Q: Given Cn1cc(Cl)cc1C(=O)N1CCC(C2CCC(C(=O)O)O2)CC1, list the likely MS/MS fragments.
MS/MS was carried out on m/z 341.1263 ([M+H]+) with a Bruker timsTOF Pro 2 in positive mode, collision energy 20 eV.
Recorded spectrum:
mz	115.040	142.006	154.124	180.102	198.113	226.108	341.127
INTENSITY	26	734	106	30	28	185	1000
ann	C5H7O3+	C6H5ClNO+	C9H16NO+	C10H14NO2+	C10H16NO3+	C11H16NO4+	C16H22ClN2O4+
